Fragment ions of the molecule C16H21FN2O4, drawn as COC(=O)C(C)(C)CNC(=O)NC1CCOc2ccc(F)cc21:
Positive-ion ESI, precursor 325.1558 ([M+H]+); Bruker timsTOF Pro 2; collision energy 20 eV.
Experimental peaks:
weak (up to 5%): 158.0814 [C7H12NO3+] 168.0819 [C9H11FNO+]
medium (5 to 30%): 72.0803 [C4H10N+] 100.0756 [C5H10NO+] 115.0865 [C5H11N2O+] 175.1078 [C7H15N2O3+] 293.1296 [C15H18FN2O3+] 325.1561 [C16H22FN2O4+]
strong (over 30%): 132.1022 [C6H14NO2+] 143.0818 [C6H11N2O2+] 151.0556 [C9H8FO+]
CCS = 171.0
